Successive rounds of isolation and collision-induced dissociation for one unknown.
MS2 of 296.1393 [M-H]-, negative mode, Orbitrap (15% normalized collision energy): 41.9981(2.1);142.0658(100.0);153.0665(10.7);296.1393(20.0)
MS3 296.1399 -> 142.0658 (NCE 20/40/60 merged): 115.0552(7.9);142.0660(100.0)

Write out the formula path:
C17H18N3O2- -(C7H10N2O2)-> C10H8N-
formula	C17H19N3O2
smiles	c1ccc2ccc(NC(=O)NCC(=O)N3CCCC3)cc2c1
